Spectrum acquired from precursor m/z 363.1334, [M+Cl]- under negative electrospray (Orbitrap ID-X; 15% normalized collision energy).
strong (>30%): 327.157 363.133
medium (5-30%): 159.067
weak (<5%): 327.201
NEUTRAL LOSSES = ClH (hydrogen chloride) to 327.157
FORMULA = C16H20N6O2
SMILES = CN1CC(CCNC(=O)Nc2cnn(-c3ccncc3)c2)CC1=O
